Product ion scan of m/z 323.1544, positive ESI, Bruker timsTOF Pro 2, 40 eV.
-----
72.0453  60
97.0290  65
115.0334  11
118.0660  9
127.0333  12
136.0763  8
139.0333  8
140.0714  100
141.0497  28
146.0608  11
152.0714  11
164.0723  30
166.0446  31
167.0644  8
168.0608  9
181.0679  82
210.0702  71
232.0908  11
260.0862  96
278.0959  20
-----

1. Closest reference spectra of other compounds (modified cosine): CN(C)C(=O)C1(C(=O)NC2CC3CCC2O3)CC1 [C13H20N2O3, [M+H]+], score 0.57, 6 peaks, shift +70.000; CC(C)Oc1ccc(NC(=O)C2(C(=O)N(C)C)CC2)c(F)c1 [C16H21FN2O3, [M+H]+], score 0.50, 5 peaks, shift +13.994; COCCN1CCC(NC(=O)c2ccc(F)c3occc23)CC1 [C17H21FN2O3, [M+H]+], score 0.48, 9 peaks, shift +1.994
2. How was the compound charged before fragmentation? [M+H]+
3. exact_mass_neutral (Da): 322.1463
4. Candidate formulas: C15H22N4O2S (+2.4 ppm), C12H20F6N2O (-2.7 ppm), C14H24ClF5 (-4.8 ppm); 39 CHNOPSFCl formulas within 10 ppm
5. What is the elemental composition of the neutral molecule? C15H22N4O2S
6. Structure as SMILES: C(=O)(N(C)C)C1(C(=O)N2CCN(c3ncc(C)s3)CC2)CC1
7. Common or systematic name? N,N-dimethyl-1-[4-(5-methyl-1,3-thiazol-2-yl)piperazine-1-carbonyl]cyclopropane-1-carboxamide
